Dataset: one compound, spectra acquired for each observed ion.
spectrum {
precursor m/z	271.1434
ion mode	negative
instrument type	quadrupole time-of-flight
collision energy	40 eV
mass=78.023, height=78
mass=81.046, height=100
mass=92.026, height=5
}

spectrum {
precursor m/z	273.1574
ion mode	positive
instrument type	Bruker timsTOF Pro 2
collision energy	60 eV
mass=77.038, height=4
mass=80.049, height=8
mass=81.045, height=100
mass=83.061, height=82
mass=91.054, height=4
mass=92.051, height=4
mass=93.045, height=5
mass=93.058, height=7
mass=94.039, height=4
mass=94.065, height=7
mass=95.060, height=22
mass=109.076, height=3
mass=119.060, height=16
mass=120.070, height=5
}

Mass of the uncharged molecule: 272.1507 from 271.1434 as [M-H]-; 272.1501 from 273.1574 as [M+H]+.
1. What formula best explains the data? C12H16N8
2. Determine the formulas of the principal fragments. from the [M-H]- precursor, 81.046 C4H5N2-
3. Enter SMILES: Cc1cnn(C(C)C(C)Nc2ccc3nnnn3n2)c1
